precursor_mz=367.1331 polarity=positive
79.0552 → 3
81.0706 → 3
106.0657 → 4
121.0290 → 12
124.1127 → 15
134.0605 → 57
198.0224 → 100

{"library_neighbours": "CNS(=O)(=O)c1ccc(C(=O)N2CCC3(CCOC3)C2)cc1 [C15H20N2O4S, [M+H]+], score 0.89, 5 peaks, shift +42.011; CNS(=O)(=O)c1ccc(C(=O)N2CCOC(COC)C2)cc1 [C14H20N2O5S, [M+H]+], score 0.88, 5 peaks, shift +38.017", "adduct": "[M+H]+", "neutral_mass": "366.1249", "candidate_formulas": "C9H22Cl2F2N8O (-0.9 ppm), C12H17F3N6O4 (-1.4 ppm), C17H22N2O5S (+2.4 ppm), C10H25ClF2N6S2 (+5.3 ppm), C20H16F2N4O (-9.3 ppm); 109 CHNOPSFCl formulas within 10 ppm", "formula": "C17H22N2O5S", "fragments": "198.0224 C8H8NO3S+, 134.0605 C8H8NO+, 124.1127 C8H14N+", "groups": "carboxylic acid, amide, sulfonamide, benzene ring, pyrrolidine", "smiles": "c1cc(S(=O)(=O)NC)ccc1C(=O)N1C(C(=O)O)CC2CCCCC21", "name": "1-[4-(methylsulfamoyl)benzoyl]-octahydro-1H-indole-2-carboxylic acid", "instrument": "Bruker timsTOF Pro 2", "collision_energy": "40 eV", "ccs": "188.9"}
